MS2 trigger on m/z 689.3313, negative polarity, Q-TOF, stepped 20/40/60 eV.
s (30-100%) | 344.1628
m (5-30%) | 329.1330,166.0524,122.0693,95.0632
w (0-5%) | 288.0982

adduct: [2M-H]-
formula: C18H23N3O4
precursor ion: C36H45N6O8-
fragments: 344.1628 C18H22N3O4-, 288.0982 C14H14N3O4-, 166.0524 C8H8NO3-, 95.0632 C5H7N2-
smiles: CCc1c(C(=O)Nc2ccc(C(=O)O)c(OC)c2)cnn1C(C)(C)C
